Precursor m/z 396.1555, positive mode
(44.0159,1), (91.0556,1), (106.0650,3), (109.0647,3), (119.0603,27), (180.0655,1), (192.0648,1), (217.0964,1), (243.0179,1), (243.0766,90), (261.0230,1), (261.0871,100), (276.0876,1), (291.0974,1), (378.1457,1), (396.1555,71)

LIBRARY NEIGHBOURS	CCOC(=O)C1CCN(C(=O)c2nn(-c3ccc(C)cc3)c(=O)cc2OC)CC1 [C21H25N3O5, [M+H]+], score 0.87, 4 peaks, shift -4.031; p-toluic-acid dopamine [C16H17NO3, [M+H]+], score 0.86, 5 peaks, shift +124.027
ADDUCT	[M+H]+
FORMULA	C21H21N3O5
SMILES	COc1cc(NC(=O)c2nn(-c3ccc(C)cc3)c(=O)cc2OC)cc(OC)c1
INSTRUMENT	Orbitrap ID-X
COLLISION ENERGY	20% (normalized)
